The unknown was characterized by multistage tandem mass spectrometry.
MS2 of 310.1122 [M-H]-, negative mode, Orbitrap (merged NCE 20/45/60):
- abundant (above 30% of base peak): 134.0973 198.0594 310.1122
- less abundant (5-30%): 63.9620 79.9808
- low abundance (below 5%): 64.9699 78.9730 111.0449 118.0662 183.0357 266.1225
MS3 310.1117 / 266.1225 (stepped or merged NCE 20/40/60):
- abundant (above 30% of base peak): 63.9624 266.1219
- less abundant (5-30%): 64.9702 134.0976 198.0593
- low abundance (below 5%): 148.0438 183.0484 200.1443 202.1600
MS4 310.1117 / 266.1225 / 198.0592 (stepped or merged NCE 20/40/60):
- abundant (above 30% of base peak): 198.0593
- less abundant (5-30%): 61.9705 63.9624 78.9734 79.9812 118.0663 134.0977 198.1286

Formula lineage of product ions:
C15H20NO4S-, minus CO2 gives C14H20NO2S-, minus C5H8 gives C9H12NO2S-
{"formula": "C15H21NO4S", "smiles": "CC(C)c1ccc(S(=O)(=O)NC2CCC(C(=O)O)C2)cc1"}
